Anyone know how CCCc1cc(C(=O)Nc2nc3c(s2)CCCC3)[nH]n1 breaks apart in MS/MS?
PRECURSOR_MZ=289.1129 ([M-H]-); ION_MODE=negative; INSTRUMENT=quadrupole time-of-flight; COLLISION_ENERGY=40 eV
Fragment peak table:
MZ = np.array([81.0467, 109.0774, 119.0612, 126.0383, 153.0491, 177.0486, 177.0781, 228.1146])
i = np.array([5, 24, 4, 32, 100, 3, 3, 24])
Collision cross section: 177.2
